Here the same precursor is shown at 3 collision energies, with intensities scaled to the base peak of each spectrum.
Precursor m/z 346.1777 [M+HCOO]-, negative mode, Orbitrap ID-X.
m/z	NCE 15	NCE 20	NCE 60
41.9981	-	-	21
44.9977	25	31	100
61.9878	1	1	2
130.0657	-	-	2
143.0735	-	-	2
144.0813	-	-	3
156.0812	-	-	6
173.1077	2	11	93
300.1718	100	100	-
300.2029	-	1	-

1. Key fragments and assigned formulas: 300.1718 C17H22N3O2-; 173.1077 C11H13N2-; 41.9981 CNO-
2. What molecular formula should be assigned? C17H23N3O2
3. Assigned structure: Cc1cccc2[nH]cc(CCNC(=O)NC3CCOCC3)c12
